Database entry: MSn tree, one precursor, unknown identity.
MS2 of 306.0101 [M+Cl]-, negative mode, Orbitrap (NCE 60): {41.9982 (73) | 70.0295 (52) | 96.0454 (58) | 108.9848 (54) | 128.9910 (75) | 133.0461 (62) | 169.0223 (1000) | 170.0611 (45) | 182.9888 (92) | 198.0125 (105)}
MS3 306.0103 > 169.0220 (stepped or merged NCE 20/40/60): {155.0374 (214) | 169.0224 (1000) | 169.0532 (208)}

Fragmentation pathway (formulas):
C12H11Cl2FNO3- -(C3H4ClNO3)-> C9H7ClF-
FORMULA: C12H11ClFNO3
SMILES: OC(=O)C1CC(=O)N(C)C1c1ccc(Cl)c(F)c1
